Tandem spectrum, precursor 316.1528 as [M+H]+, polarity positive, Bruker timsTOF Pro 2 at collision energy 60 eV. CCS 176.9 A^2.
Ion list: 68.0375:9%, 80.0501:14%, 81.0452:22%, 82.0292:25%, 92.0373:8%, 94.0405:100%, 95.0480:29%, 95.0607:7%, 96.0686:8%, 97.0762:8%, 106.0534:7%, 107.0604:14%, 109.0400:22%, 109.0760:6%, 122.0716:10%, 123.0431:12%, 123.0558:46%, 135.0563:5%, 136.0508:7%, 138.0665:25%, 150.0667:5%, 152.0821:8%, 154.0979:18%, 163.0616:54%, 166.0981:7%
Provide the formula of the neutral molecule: C14H17N7O2. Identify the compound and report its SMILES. COc1nc(C)cc(N(C)Cc2nnc3c(=O)n(C)ccn23)n1.
